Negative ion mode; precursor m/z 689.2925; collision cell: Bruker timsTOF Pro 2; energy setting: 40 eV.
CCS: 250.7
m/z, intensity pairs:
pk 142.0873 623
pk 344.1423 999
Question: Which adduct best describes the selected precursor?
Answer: [2M-H]-
Question: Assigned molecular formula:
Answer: C18H20FN3O3
Question: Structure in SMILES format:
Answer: O=C(Cc1ccn(-c2ccc(F)cc2)n1)NC1(C(=O)O)CCCCC1
Question: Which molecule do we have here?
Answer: 1-{2-[1-(4-fluorophenyl)-1H-pyrazol-3-yl]acetamido}cyclohexane-1-carboxylic acid
